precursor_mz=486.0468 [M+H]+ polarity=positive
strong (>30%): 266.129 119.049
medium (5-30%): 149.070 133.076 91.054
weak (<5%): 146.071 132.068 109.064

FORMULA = C22H20BrN3O3S
FRAGMENTS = 266.129 C16H16N3O+; 133.076 C8H9N2+; 119.049 C8H7O+; 91.054 C7H7+
GROUPS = amide, sulfonamide, benzene ring, aryl bromide
SMILES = CC(=NNS(=O)(=O)c1ccc(Br)cc1)c1ccc(NC(=O)c2ccccc2C)cc1
INSTRUMENT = Orbitrap ID-X
COLLISION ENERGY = NCE 60%
